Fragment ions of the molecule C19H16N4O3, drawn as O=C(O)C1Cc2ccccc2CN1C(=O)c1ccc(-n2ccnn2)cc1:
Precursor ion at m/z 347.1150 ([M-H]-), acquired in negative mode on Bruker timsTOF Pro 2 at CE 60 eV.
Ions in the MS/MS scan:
dominant:
115.0424 [C8H5N-] 116.0504 [C8H6N-] 141.0457 169.0400
intermediate:
128.0495 [C9H6N-] 144.0450 [C9H6NO-] 156.0450 [C10H6NO-] 271.0875
